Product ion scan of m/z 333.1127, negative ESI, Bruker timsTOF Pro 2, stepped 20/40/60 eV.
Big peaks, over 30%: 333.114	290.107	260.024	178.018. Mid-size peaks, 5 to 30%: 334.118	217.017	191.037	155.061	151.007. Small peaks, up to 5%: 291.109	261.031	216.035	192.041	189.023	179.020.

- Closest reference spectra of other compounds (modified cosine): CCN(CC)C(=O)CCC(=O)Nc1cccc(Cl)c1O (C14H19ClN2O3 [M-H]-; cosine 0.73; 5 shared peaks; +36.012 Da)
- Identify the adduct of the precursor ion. [M-H]-
- Proposed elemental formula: C16H19ClN4O2
- SMILES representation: CCN(CC)C(=O)CCC(=O)Nc1ccc2cc(Cl)cnc2n1
